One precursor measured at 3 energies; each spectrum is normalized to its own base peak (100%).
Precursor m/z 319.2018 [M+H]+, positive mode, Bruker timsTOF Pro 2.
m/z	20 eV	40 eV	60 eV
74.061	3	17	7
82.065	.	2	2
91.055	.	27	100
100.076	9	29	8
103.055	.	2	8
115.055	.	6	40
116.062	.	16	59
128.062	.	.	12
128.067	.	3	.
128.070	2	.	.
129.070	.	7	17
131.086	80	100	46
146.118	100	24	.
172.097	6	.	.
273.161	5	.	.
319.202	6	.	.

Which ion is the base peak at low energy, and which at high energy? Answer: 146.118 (C7H16NO2+) and 91.055 (C7H7+), respectively.
{"formula": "C18H26N2O3", "smiles": "CCOCC1CN(C(=O)NCc2ccc(C3CC3)cc2)CCO1"}
